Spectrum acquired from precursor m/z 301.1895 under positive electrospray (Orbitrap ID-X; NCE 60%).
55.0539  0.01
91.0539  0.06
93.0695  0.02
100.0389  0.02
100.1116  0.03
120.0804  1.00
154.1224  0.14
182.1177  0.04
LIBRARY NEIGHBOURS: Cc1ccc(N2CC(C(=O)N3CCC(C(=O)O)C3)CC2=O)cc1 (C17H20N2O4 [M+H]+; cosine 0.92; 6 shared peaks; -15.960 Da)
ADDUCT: [M+H]+
NEUTRAL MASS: 300.1838
FORMULA: C18H24N2O2
FRAGMENTS: 182.1177 C10H16NO2+; 154.1224 C9H16NO+; 120.0804 C8H10N+; 100.1116 C6H14N+; 91.0539 C7H7+
GROUPS: amide; lactam; benzene ring
SMILES: Cc1ccccc1N1CC(C(=O)N2CCCCCC2)CC1=O
NAME: 4-(azepan-1-ylcarbonyl)-1-(2-methylphenyl)pyrrolidin-2-one
